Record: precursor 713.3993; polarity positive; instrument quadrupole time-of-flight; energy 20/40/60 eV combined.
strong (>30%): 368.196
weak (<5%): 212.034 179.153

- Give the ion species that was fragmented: [2M+Na]+
- Formula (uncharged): C19H27N3O3
- Determine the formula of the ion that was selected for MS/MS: C38H54N6NaO6+
- Can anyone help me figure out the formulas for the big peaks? 368.196 C19H27N3NaO3+; 212.034 C12H6NO3+
- Report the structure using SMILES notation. Cc1oc(-c2ccco2)nc1CC(=O)NC(C)CN1CCC(C)CC1
